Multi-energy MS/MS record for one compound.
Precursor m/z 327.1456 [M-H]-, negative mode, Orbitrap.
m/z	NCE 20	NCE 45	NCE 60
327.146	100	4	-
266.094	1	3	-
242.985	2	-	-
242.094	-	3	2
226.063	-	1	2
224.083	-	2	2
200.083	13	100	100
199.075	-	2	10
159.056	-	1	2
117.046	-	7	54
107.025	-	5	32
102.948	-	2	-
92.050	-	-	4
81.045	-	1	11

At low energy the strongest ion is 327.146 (C17H19N4O3-), but at high energy 200.083 (C11H10N3O-) outgrows it.
- Fragment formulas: 200.083 C11H10N3O-, 107.025 C5H3N2O-, 81.045 C4H5N2-
- Formula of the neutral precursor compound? C17H20N4O3
- Canonical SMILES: Cc1cc(=O)nc(-c2ccc(NC(=O)CC3COCCN3)cc2)[nH]1
